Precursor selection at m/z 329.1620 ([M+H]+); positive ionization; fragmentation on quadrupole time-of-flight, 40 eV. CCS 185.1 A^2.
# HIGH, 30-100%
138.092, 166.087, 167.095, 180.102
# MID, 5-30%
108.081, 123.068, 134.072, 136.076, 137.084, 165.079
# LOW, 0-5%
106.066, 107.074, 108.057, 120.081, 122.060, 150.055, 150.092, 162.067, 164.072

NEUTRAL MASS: 328.1535
PRECURSOR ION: C17H21N4O3+
FRAGMENTS: 180.102 C10H14NO2+, 166.087 C9H12NO2+, 138.092 C8H12NO+, 136.076 C8H10NO+, 108.081 C7H10N+
FORMULA: C17H20N4O3
RDBE: 10
GROUPS: methoxy, aniline nitrogen, benzene ring, pyrazole
SMILES: COc1cc(OC)cc(N(C)Cc2cc(-c3cnn(C)c3)no2)c1
NAME: 3,5-dimethoxy-N-methyl-N-{[3-(1-methyl-1H-pyrazol-4-yl)-1,2-oxazol-5-yl]methyl}aniline
